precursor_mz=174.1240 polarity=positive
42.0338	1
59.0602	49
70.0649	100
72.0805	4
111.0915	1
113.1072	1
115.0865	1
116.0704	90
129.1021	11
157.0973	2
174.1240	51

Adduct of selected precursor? [M+H]+. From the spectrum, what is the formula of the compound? C7H15N3O2. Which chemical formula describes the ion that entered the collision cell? C7H16N3O2+. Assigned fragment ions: 116.0704 C5H10NO2+; 70.0649 C4H8N+; 59.0602 C2H7N2+. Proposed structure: CC(N)=NCCCC(N)C(=O)O. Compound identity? N5-(1-Iminoethyl)ornithine. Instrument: Orbitrap ID-X. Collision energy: NCE 20.
